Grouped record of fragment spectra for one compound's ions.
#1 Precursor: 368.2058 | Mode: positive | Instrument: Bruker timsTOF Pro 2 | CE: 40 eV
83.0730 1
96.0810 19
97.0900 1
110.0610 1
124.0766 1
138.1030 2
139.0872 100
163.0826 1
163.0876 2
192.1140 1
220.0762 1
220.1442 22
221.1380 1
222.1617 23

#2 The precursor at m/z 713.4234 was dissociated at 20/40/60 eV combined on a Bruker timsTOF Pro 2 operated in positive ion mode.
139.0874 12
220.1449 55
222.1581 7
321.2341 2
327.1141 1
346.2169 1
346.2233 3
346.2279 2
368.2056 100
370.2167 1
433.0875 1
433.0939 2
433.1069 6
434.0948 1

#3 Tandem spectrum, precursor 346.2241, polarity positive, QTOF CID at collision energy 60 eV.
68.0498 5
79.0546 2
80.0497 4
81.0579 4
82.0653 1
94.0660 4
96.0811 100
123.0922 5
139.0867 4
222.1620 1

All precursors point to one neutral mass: 345.2166 from 368.2058 as [M+Na]+; 345.2171 from 713.4234 as [2M+Na]+; 345.2168 from 346.2241 as [M+H]+.
{"formula": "C18H27N5O2", "fragments": "from the [2M+Na]+ precursor, 368.2056 C18H27N5NaO2+, 220.1449 C12H18N3O+, 139.0874 C7H11N2O+", "smiles": "CC(C)(C)c1nc(CN2CCCCC2c2nnc(C3CCC3)o2)no1", "name": "1-[(5-tert-butyl-1,2,4-oxadiazol-3-yl)methyl]-2-(5-cyclobutyl-1,3,4-oxadiazol-2-yl)piperidine"}
